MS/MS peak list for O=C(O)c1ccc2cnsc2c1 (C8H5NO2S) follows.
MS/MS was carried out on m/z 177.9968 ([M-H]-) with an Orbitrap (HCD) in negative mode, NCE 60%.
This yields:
56.980 271
57.975 250
80.980 250
100.019 316
104.980 160
106.996 618
131.991 999
134.006 584
